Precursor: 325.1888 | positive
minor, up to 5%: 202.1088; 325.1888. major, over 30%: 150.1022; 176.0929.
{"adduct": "[M+H]+", "neutral_mass": "324.1811", "formula": "C16H20N8", "fragments": "202.1088 C10H12N5+; 176.0929 C8H10N5+; 150.1022 C8H12N3+", "smiles": "CCc1cnc(N2CCN(c3ncnc4c3ncn4C)CC2)nc1", "name": "6-[4-(5-ethylpyrimidin-2-yl)piperazin-1-yl]-9-methyl-9H-purine", "instrument": "Orbitrap ID-X", "collision_energy": "45% (normalized)"}
